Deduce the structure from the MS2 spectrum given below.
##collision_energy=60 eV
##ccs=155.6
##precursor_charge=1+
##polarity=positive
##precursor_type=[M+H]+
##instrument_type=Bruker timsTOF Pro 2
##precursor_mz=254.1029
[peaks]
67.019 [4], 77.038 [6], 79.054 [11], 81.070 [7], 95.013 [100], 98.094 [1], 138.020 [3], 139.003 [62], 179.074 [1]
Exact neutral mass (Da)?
253.0950
The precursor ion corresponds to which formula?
C12H16NO5+
Determine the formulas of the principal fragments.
139.003 C6H3O4+; 95.013 C5H3O2+; 79.054 C6H7+
So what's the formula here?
C12H15NO5
Does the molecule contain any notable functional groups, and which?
carboxylic acid; amide; furan
In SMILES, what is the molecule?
CC(NC(=O)c1ccc(C(=O)O)o1)C1CCCO1
Compound:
5-{[1-(oxolan-2-yl)ethyl]carbamoyl}furan-2-carboxylic acid
